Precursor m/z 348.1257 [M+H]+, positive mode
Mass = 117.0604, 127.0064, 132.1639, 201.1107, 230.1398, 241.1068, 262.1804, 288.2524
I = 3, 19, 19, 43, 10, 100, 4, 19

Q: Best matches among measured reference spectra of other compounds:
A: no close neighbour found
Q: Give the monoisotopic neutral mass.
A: 347.1191
Q: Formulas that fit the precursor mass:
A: C12H22N5O3PS (+0.9 ppm), C18H21NO4S (-2.0 ppm), C16H15F2N5O2 (-2.8 ppm), C11H21ClF3N5S (+7.5 ppm), C8H20Cl2FN9O (+9.3 ppm); 71 CHNOPSFCl formulas within 10 ppm
Q: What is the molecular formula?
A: C18H21NO4S
Q: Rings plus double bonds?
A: 9
Q: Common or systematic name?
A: 2-{2-[(2,4,6-trimethylbenzenesulfonamido)methyl]phenyl}acetic acid
Q: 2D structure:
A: Cc1cc(C)c(S(=O)(=O)NCc2ccccc2CC(=O)O)c(C)c1
Q: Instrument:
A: Bruker timsTOF Pro 2
Q: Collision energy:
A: 20 eV
Q: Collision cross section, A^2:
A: 244.3
